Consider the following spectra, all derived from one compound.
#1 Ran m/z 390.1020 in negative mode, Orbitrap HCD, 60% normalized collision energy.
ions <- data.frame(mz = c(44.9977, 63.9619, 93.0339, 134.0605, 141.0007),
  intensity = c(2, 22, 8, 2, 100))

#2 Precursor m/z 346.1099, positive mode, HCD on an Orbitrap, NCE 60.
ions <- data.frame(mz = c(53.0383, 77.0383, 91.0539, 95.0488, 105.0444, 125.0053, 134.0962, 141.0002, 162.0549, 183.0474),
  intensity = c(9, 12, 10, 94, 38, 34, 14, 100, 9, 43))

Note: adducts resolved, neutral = 345.1038 from 390.1020 as [M+HCOO]-; 345.1026 from 346.1099 as [M+H]+.
{"formula": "C18H19NO4S", "fragments": "from the [M+H]+ precursor, 183.0474 C9H11O2S+, 141.0002 C6H5O2S+, 134.0962 C9H12N+, 125.0053 C6H5OS+, 77.0383 C6H5+", "smiles": "c1(S(=O)(=O)CCCC(=O)Nc2cccc(C(C)=O)c2)ccccc1"}
